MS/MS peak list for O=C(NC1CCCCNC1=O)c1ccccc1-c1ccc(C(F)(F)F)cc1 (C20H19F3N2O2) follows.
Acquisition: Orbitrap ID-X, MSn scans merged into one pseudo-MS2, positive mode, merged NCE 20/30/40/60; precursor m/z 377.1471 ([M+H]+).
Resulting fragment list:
m/z: 84.081, 112.076, 151.036, 151.054, 152.062, 161.039, 169.065, 175.036, 181.045, 200.044, 201.051, 221.058, 229.046, 249.052, 359.137, 377.147
RA: 21, 25, 32, 21, 561, 31, 32, 29, 112, 53, 850, 109, 54, 999, 21, 20
annotation: C5H10N+, C6H10NO+, -, C12H7+, C12H8+, C13H5+, C12H9O+, -, C13H6F+, C13H6F2+, C13H7F2+, C13H8F3+, C14H7F2O+, C14H8F3O+, C20H18F3N2O+, C20H20F3N2O2+
